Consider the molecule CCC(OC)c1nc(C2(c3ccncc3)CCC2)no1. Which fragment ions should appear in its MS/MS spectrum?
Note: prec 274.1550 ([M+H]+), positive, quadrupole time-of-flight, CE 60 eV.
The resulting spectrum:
M/Z: 77.0385, 78.0338, 79.0415, 104.0497, 105.0451, 117.0575, 131.0608, 146.0717, 147.0560
intensity: 76, 66, 40, 201, 69, 22, 1000, 38, 34
annotation: -, C5H4N+, C5H5N+, C7H6N+, C6H5N2+, C8H7N+, C8H7N2+, C8H8N3+, C8H7N2O+
CCS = 170.5
